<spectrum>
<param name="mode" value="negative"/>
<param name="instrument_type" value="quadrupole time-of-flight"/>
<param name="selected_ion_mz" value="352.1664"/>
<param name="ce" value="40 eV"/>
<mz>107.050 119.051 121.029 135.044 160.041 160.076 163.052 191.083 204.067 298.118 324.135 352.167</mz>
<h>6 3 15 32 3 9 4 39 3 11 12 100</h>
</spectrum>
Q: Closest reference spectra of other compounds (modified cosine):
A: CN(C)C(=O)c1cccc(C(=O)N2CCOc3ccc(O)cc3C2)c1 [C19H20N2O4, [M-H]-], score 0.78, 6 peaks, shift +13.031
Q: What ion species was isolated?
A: [M-H]-
Q: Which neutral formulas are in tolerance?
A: C20H23N3O3 (-0.8 ppm), C18H20FN7 (-7.8 ppm), C15H29ClFN3OS (+9.3 ppm); 47 CHNOPSFCl formulas within 10 ppm
Q: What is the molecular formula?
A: C20H23N3O3
Q: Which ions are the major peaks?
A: 324.135 C18H18N3O3-; 298.118 C16H16N3O3-; 191.083 C10H11N2O2-; 135.044 C8H7O2-; 121.029 C7H5O2-
Q: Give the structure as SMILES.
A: O=C(c1cc(N2CCCC2)ccn1)N1CCOC(c2cccc(O)c2)C1
